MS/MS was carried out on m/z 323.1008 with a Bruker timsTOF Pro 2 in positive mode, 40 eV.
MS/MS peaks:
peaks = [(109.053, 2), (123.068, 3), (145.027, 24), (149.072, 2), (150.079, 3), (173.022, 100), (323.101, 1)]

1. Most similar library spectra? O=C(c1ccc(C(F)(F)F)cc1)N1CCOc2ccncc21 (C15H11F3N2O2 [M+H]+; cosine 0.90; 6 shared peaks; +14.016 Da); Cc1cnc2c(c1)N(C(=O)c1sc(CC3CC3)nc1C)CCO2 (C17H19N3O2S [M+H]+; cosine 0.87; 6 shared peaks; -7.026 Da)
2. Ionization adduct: [M+H]+
3. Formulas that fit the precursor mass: C16H13F3N2O2 (+1.9 ppm), C14H10N8O2 (+2.6 ppm), C10H16ClFN6O3 (-6.6 ppm); 71 CHNOPSFCl formulas within 10 ppm
4. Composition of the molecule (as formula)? C16H13F3N2O2
5. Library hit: 7-methyl-1-[2-(trifluoromethyl)benzoyl]-1H,2H,3H-pyrido[2,3-b][1,4]oxazine
6. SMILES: Cc1cnc2c(c1)N(C(=O)c1ccccc1C(F)(F)F)CCO2
